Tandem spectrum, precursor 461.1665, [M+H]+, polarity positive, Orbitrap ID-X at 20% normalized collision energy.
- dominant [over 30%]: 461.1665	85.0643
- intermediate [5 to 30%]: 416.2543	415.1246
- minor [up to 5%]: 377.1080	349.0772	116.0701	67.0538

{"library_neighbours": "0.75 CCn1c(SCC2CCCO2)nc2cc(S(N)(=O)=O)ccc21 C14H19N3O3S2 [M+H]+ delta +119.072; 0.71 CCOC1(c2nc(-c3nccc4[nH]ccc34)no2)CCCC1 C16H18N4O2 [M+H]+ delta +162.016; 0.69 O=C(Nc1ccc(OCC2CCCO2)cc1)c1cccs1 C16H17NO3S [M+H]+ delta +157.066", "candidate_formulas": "C19H26F2N4O5S (+0.1 ppm), C23H21FN8S (-0.4 ppm), C22H22F6N2O2 (+1.5 ppm), C18H33FO8S2 (-1.9 ppm); 139 CHNOPSFCl formulas within 5 ppm", "formula": "C19H26F2N4O5S", "precursor_ion": "C19H27F2N4O5S+", "fragments": "415.1246 C17H21F2N4O4S+, 85.0643 C5H9O+, 67.0538 C5H7+", "class": "Organoheterocyclic compounds > Diazinanes > Piperazines", "groups": "sulfone, carbamate, pyridine, piperazine, aryl fluoride", "smiles": "CCOC(=O)N1CCN(c2nc(F)c3c(c2F)S(=O)(=O)CCN3CC2CCCO2)CC1"}
